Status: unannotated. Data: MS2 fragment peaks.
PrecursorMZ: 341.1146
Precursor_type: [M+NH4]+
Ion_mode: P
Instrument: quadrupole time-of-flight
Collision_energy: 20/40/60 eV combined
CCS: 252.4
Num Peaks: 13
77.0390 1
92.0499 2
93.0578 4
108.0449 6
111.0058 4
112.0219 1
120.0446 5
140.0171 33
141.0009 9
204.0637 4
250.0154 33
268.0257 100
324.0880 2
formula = C13H16F3NO3S
smiles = FC(F)(F)CC(=O)Nc1ccc(S(=O)(=O)C(C)(C)C)cc1
